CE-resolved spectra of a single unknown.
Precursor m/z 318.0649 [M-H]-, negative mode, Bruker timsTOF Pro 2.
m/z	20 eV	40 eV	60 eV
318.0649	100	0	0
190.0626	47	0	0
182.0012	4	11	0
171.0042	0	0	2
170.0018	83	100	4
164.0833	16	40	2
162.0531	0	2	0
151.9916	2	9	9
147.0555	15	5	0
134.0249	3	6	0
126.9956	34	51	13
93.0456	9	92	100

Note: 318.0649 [C15H13ClN3O3-] is the top peak at low CE, replaced by 93.0456 [C5H5N2-] once the energy is high.
Give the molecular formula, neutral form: C15H14ClN3O3
Molecular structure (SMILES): O=C(CCNC(=O)c1ccc(O)c(Cl)c1)Nc1ccncc1
Compound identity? 3-[(3-chloro-4-hydroxyphenyl)formamido]-N-(pyridin-4-yl)propanamide
